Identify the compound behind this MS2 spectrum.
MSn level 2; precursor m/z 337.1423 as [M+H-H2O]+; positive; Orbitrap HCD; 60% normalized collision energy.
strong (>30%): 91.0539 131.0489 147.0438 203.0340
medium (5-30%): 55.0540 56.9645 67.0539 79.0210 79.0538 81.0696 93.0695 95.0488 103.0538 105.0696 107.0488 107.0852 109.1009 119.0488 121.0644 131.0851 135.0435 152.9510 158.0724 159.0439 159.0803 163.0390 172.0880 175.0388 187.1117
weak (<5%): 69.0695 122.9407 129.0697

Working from [M+H-H2O]+: M = 337.1423 + 17.0033 = 354.1456 Da.
38 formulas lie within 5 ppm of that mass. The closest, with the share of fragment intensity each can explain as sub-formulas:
C15H23N4O4P -0.3 ppm, 82%
C16H23ClN4O3 -0.8 ppm, 82%
C21H22O5 -3.2 ppm, 93%
C12H24FN4O5P -3.5 ppm, 86%
C17H18N6O3 +4.4 ppm, 90%
Candidate C21H22O5 preferred (-3.2 ppm, RDBE 11); candidates such as C17H18N6O3 achieve the same coverage only with more heteroatom kinds.
Consistent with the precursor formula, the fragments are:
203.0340 C11H7O4+, loss of C10H14
159.0439 C10H7O2+, loss of C11H14O2
121.0644 C8H9O+, loss of C13H12O3
107.0852 C8H11+, loss of C13H10O4
95.0488 C6H7O+, loss of C15H14O3
93.0695 C7H9+, loss of C14H12O4
79.0538 C6H7+, loss of C15H14O4
67.0539 C5H7+, loss of C16H14O4
55.0540 C4H7+, loss of C17H14O4
Putative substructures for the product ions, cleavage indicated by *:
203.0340 *Oc1c2ccoc2cc2oc(=O)ccc12
95.0488 *CC=C(C)CC(*)O
79.0538 *CC(*)C=C(C)C
55.0540 *C=C(C)C
This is Notopterol (C21H22O5): CC(C)=CC(O)CC(C)=CCOc1c2ccoc2cc2oc(=O)ccc12
Natural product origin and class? Shikimates and Phenylpropanoids / Coumarins
Known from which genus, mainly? Hansenia
